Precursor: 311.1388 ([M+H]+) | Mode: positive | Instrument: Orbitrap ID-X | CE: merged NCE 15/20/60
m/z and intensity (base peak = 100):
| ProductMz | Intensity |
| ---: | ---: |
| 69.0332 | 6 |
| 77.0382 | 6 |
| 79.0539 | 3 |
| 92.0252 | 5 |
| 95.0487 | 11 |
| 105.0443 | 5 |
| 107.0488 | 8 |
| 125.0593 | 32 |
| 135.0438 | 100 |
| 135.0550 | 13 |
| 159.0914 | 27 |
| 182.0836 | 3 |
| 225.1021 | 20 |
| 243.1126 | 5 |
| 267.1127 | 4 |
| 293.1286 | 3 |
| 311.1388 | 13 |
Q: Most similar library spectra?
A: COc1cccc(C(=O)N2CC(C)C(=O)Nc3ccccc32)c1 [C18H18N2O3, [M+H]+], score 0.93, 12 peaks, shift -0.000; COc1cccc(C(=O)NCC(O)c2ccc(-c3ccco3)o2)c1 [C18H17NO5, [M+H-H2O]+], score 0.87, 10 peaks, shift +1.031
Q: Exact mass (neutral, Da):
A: 310.1317
Q: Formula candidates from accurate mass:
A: C10H19F5N2O3 (-0.2 ppm), C8H16F2N8O3 (+0.6 ppm), C18H18N2O3 (-0.7 ppm), C13H18F4N2O2 (+3.5 ppm); 21 CHNOPSFCl formulas within 5 ppm
Q: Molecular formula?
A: C18H18N2O3
Q: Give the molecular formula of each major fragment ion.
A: 225.1021 C14H13N2O+, 159.0914 C10H11N2+, 135.0438 C8H7O2+
Q: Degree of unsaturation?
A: 11
Q: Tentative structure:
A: COc1cccc(C(=O)N2c3ccccc3NC(=O)CC2C)c1
